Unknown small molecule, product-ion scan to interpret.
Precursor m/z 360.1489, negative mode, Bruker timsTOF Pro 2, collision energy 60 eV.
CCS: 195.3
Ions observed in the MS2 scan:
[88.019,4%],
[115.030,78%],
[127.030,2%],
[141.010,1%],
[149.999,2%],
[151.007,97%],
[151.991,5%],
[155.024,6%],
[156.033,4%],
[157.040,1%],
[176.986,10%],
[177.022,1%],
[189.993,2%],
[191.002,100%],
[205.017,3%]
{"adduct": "[M-H]-", "neutral_mass": "361.1557", "formula": "C19H24ClN3O2", "groups": "amide, tertiary amine, nitrile, benzene ring, piperidine, aryl chloride", "smiles": "N#Cc1ccc(NC(=O)CCN2CCC(C3CCCO3)CC2)cc1Cl", "name": "N-(3-chloro-4-cyanophenyl)-3-[4-(oxolan-2-yl)piperidin-1-yl]propanamide"}
